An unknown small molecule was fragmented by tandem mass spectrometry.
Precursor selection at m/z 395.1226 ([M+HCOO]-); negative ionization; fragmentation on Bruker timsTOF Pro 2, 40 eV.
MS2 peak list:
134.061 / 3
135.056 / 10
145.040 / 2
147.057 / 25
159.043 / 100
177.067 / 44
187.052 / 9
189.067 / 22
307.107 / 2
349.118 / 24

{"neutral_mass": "350.1242", "precursor_ion": "C19H18F3N2O4-", "fragments": "177.067 C9H9N2O2-; 159.043 C8H6F3-; 147.057 C8H7N2O-", "formula": "C18H17F3N2O2", "rdbe": "10", "groups": "amide, benzene ring, trifluoromethyl", "name": "3-acetamido-N-{2-[4-(trifluoromethyl)phenyl]ethyl}benzamide", "smiles": "CC(=O)Nc1cccc(C(=O)NCCc2ccc(C(F)(F)F)cc2)c1"}
